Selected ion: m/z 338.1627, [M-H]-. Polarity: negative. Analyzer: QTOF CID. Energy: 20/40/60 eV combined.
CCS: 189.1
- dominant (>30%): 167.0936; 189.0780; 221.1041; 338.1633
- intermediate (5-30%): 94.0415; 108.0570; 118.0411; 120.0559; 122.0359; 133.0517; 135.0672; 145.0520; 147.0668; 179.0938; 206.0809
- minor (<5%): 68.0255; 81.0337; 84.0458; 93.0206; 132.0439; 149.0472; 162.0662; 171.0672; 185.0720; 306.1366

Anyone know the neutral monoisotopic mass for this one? 339.1695
Annotated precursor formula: C18H20N5O2-
Assign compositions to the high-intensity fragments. 189.0780 C9H9N4O-; 179.0938 C8H11N4O-; 167.0936 C7H11N4O-; 145.0520 C7H5N4-; 135.0672 C6H7N4-
Product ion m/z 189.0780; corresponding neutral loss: C9H11NO
Give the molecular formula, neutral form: C18H21N5O2
Calc. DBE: 11
Detected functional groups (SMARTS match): methoxy; tertiary amine; benzene ring; pyrrolidine
Enter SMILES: COC1CC(c2ncn[nH]2)N(Cc2cc(-c3ccc(C)cc3)no2)C1
